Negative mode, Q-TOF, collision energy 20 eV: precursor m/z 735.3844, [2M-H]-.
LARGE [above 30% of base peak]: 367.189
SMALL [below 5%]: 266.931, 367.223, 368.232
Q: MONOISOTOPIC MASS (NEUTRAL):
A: 368.1961
Q: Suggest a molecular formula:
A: C19H24N6O2
Q: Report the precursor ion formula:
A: C38H47N12O4-
Q: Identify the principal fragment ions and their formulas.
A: 367.189 C19H23N6O2-
